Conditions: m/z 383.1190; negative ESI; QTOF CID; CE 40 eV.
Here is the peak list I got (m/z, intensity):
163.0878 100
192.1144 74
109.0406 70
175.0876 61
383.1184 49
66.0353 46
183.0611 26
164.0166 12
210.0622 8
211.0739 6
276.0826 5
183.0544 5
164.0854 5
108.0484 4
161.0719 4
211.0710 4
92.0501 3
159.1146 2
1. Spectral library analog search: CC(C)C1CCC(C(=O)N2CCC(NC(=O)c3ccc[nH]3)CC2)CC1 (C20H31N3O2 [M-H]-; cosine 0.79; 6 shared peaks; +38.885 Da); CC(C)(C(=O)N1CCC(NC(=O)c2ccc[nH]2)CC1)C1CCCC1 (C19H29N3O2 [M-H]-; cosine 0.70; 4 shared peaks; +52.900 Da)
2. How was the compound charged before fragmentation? [M-H]-
3. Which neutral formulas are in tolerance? C12H20N10OS2 (-0.1 ppm), C19H20N4O3S (+1.7 ppm), C14H20F4N4O2S (+5.1 ppm), C12H22F5N2O4P (+6.6 ppm), C16H21F5N2OS (-8.3 ppm); 132 CHNOPSFCl formulas within 10 ppm
4. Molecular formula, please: C19H20N4O3S
5. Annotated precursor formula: C19H19N4O3S-
6. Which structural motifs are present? amide; piperidine; furan; thiazole
7. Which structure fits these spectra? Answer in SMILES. N1(C(=O)c2csc(-c3ccc(C)o3)n2)CCC(NC(=O)c2ccc[nH]2)CC1
